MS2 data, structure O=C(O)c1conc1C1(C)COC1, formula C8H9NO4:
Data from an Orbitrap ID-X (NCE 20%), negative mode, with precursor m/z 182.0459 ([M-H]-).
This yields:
41.0029=100% C2HO-|68.0137=15% C3H2NO-|84.9926=15%|182.0451=5% C8H8NO4-
